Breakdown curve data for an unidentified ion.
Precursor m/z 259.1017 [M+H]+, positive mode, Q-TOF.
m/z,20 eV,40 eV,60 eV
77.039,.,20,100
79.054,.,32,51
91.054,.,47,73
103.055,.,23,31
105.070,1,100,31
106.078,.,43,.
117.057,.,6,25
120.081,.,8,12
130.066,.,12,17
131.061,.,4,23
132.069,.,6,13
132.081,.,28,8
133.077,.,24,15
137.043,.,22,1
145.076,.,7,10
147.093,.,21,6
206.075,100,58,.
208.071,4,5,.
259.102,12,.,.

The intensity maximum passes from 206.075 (C10H12N3S+) at low energy to 77.039 (C6H5+) at high energy.
Provide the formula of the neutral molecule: C13H14N4S
Canonical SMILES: Cc1ccc(C)c(-n2cnnc2SCCC#N)c1
Compound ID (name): 3-{[4-(2,5-dimethylphenyl)-4H-1,2,4-triazol-3-yl]sulfanyl}propanenitrile
